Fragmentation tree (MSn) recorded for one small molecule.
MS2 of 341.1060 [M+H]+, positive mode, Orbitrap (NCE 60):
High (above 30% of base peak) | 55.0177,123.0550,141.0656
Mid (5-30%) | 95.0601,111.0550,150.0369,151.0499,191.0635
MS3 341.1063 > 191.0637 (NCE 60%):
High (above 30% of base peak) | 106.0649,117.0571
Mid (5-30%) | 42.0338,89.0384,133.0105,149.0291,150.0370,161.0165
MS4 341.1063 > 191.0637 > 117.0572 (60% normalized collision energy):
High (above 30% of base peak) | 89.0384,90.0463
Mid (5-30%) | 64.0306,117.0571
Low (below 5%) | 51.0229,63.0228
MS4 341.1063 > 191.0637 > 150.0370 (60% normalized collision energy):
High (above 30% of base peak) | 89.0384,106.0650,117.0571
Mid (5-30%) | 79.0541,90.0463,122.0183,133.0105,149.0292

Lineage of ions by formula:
C17H17N4O2S+ -(C7H6N2O2)-> C10H11N2S+ -(C2H4NS)-> C8H7N+
C17H17N4O2S+ -(C7H6N2O2)-> C10H11N2S+ -(C2H3N)-> C8H8NS+
formula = C17H16N4O2S
smiles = Cc1cc(=O)n(CC(=O)Nc2ccccc2-c2csc(C)n2)cn1
